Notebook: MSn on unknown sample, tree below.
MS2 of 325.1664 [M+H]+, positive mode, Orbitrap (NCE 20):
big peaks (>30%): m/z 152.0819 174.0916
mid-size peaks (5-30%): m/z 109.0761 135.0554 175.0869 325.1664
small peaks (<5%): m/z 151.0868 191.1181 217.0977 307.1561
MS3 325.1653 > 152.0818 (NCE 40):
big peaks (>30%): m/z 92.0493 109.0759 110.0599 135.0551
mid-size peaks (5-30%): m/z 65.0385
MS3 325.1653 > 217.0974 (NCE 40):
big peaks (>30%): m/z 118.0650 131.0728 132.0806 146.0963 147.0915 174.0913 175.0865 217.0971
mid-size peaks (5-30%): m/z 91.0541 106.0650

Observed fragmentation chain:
C18H21N4O2+ -(C11H11NO)-> C7H10N3O+
C18H21N4O2+ -(C6H8N2)-> C12H13N2O2+
Formula: C18H20N4O2
Smiles: Cc1ccc(N2CC(NC(=O)Nc3cccc(C)n3)CC2=O)cc1
